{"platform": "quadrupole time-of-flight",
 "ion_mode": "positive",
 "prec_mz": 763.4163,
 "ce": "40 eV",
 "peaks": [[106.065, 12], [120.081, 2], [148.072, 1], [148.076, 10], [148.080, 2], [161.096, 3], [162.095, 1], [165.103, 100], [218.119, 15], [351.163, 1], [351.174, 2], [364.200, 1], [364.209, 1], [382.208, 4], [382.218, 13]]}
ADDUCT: [2M+H]+
NEUTRAL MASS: 381.2052
FORMULA: C22H27N3O3
GROUPS: amide, benzene ring
SMILES: CNC(=O)C(NC(=O)CNC(=O)c1ccc(C(C)(C)C)cc1)c1ccccc1
